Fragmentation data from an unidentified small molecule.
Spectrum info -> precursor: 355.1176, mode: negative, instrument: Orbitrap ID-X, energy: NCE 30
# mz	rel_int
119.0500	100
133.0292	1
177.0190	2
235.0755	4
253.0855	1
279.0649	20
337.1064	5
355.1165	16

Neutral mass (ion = [M-H]-): 355.1176 + 1.0073 = 356.1249 Da.
Within 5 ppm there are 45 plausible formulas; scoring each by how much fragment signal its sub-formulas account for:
C14H21N4O5P -0.2 ppm, 100%
C12H23F2N4O2PS +0.4 ppm, 100%
C15H21ClN4O4 -0.7 ppm, 100%
C13H17FN6O5 +1.2 ppm, 100%
C20H20O6 -3.1 ppm, 100%
Tie-break: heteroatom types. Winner C20H20O6 (-3.1 ppm, RDBE 11); runner-up C14H21N4O5P needs more element kinds.
Subformula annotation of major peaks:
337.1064 C20H17O5-, loss of water (H2O)
279.0649 C17H11O4-, loss of C3H8O2
235.0755 C16H11O2-, loss of C4H8O4
119.0500 C8H7O-, loss of C12H12O5
Annotated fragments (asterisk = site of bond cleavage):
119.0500 *CC(*)c1ccc(O)cc1
Any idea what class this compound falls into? Flavonoids / Flavans
The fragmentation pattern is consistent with CC(C)(O)C1Oc2cc3c(cc2C1O)C(=O)CC(c1ccc(O)cc1)O3, formula C20H20O6.
